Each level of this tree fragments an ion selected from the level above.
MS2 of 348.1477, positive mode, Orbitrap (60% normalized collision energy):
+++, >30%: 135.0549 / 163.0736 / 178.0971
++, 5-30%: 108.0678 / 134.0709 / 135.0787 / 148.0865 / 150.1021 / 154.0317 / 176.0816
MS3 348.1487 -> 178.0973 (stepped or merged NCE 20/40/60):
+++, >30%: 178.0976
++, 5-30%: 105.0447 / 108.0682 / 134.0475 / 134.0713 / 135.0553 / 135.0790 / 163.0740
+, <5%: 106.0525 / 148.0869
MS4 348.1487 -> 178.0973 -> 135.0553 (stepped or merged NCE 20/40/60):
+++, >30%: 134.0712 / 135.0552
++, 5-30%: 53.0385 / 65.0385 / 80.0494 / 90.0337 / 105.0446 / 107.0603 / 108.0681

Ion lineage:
C16H22N5O2S+ -(C7H10N2OS)-> C9H12N3O+ -(C2H5N)-> C7H7N2O+
Question: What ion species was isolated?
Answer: [M+H]+
Question: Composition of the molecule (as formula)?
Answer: C16H21N5O2S
Question: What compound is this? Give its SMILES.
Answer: Cc1ccc(NC(=O)NCc2nc3c(s2)COCC3)c(N(C)C)n1
